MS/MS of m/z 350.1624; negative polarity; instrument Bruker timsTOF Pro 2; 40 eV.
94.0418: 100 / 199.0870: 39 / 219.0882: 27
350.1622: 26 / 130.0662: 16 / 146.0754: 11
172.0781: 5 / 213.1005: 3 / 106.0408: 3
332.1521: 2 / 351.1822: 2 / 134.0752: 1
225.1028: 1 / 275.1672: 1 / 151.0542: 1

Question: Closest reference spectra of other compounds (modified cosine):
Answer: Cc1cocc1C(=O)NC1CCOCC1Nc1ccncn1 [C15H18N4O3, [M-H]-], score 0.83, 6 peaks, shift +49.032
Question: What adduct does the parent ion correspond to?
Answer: [M-H]-
Question: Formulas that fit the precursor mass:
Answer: C19H21N5O2 (+0.4 ppm), C13H26ClF4N3O (-1.1 ppm), C16H22FN5O3 (-2.8 ppm); 40 CHNOPSFCl formulas within 10 ppm
Question: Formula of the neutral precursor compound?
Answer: C19H21N5O2
Question: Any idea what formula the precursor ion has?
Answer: C19H20N5O2-
Question: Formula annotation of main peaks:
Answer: 219.0882 C10H11N4O2-, 199.0870 C12H11N2O-, 94.0418 C4H4N3-
Question: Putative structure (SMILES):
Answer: Cn1ccc2c(C(=O)NC3CCOCC3Nc3ccncn3)cccc21
